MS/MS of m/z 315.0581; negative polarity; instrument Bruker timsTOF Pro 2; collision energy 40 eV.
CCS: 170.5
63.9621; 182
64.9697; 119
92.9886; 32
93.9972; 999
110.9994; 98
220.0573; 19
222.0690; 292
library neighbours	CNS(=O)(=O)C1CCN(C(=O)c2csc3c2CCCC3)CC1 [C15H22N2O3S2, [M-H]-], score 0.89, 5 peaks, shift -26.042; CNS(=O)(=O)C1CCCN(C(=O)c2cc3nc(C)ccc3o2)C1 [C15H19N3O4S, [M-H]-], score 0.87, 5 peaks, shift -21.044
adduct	[M-H]-
neutral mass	316.0648
candidate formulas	C13H14ClF5O (+0.1 ppm), C13H17ClN2O3S (+1.7 ppm), C18H14ClFO2 (-4.0 ppm), C14H15F2O4P (-7.0 ppm); 78 CHNOPSFCl formulas within 10 ppm
formula	C13H17ClN2O3S
precursor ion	C13H16ClN2O3S-
smiles	CNS(=O)(=O)CC1CCCN1C(=O)c1cccc(Cl)c1
